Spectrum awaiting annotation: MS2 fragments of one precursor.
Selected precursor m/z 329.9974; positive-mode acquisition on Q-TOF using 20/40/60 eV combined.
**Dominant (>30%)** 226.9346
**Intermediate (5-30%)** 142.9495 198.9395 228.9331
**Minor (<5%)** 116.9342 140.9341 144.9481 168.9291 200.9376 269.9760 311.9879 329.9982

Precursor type [M+H]+; M(neutral) = 329.9974 - 1.0073 = 328.9901 Da.
The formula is C12H12BrNO5 (+0.7 ppm, RDBE 7).
Product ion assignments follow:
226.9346 C8H4BrO3+, loss of C4H9NO2
198.9395 C7H4BrO2+, loss of C5H9NO3
142.9495 C5H4Br+, loss of C7H9NO5
Possible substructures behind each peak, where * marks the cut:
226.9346 *C(=O)c1cc2c(cc1Br)OCO2
198.9395 *c1cc2c(cc1Br)OCO2
Assigned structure CC(CC(=O)O)NC(=O)c1cc2c(cc1Br)OCO2; molecular formula C12H12BrNO5.
